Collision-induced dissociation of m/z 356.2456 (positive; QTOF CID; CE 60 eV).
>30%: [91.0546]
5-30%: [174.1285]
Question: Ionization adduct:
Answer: [M+H]+
Question: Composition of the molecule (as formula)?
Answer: C20H29N5O
Question: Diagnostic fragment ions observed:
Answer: 91.0546 = benzyl/tropylium
Question: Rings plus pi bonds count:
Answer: 9
Question: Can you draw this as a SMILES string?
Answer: CC(C)c1nncn1CCNC(=O)C1CCCCN1Cc1ccccc1
